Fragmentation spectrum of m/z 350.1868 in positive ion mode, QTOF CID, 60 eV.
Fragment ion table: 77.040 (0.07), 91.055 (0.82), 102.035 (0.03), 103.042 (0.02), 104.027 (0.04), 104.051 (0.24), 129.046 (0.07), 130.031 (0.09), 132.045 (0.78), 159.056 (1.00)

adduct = [M+H]+
formula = C21H23N3O2
smiles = CCC(C)N(Cc1ccccc1)C(=O)Cn1ncc2ccccc2c1=O
